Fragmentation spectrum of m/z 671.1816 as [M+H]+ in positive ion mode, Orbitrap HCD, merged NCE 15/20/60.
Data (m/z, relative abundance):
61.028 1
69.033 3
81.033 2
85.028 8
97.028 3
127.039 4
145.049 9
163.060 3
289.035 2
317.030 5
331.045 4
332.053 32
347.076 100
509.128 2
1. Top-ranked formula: C29H34O18
2. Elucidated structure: COc1cc(-c2oc3cc(O)c(OC)c(O)c3c(=O)c2OC2OC(COC3OC(CO)C(O)C(O)C3O)C(O)C(O)C2O)ccc1O
3. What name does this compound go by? Spinacetin 3-gentiobioside
4. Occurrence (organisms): Spinacia oleracea
